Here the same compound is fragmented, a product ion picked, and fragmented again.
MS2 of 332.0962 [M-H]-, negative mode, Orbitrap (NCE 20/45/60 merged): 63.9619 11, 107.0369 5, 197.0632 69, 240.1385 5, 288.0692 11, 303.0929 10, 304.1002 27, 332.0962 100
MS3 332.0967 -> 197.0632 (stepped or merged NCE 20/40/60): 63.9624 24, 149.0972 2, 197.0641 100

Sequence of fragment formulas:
C17H18NO4S- -(C7H5NO2)-> C10H13O2S-
FORMULA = C17H19NO4S
SMILES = c1cc(C(C)(C)C)ccc1S(=O)(=O)Nc1ccc2c(c1)OCO2
